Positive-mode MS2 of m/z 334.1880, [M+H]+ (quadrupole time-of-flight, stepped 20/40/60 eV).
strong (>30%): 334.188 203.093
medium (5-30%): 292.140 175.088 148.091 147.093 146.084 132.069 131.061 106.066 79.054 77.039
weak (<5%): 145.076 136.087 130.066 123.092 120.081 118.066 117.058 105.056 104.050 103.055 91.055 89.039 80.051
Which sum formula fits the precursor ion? C16H24N5O3+
What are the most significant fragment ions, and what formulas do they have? 292.140 C13H18N5O3+; 203.093 C10H11N4O+
How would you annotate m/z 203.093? C10H11N4O+
What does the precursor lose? C3H6 (propene) to 292.140
Which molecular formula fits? C16H23N5O3
From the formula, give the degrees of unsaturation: 8
List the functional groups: ester, amide, pyrazole
Which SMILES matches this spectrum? Cc1nn(C)c(C)c1-c1cc(C(=O)NCCC(=O)OC(C)C)[nH]n1
